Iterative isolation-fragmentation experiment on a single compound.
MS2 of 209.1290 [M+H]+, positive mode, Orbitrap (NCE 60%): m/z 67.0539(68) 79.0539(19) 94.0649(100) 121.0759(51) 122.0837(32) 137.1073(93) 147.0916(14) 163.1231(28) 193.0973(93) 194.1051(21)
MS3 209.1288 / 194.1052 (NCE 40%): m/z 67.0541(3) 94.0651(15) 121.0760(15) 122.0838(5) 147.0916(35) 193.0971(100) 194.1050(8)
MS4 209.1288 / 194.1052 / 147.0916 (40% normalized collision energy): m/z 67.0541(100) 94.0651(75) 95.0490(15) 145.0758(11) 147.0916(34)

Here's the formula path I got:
C11H17N2O2+, minus CH3 gives C10H14N2O2+, minus CH3O2 gives C9H11N2+
MolecularFormula: C11H16N2O2
Any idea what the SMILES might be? CC(C)c1nc2c([nH]1)CC(C(=O)O)CC2
